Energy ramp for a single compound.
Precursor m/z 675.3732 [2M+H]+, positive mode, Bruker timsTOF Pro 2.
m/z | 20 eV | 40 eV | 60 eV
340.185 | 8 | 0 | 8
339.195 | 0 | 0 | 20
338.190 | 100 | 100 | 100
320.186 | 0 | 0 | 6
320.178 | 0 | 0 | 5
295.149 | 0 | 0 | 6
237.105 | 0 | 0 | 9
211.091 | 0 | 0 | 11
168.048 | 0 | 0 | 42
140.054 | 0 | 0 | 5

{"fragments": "211.091 C10H15N2OS+, 168.048 C8H10NOS+", "formula": "C17H27N3O2S", "name": "2-[4-(2-tert-butyl-1,3-thiazole-5-carbonyl)piperazin-1-yl]cyclopentan-1-ol", "smiles": "CC(C)(C)c1ncc(C(=O)N2CCN(C3CCCC3O)CC2)s1"}
